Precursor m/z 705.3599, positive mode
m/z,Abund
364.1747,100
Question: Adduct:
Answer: [2M+Na]+
Question: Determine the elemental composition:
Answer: C18H23N5O2
Question: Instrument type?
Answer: Bruker timsTOF Pro 2
Question: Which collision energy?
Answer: 40 eV
Question: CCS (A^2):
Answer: 262.4
